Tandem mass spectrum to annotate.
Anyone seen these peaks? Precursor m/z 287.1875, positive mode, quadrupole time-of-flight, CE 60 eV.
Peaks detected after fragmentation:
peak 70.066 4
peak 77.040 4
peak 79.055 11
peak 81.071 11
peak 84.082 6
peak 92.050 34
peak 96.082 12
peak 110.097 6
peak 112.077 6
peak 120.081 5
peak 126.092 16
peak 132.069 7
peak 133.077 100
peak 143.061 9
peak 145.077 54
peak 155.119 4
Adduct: [M+H]+
Formula: C16H22N4O
Groups: amide, tertiary amine, pyridine, piperidine, imidazole
Name: 2-[1-({8-methylimidazo[1,2-a]pyridin-3-yl}methyl)piperidin-3-yl]acetamide
Smiles: Cc1cccn2c(CN3CCCC(CC(N)=O)C3)cnc12
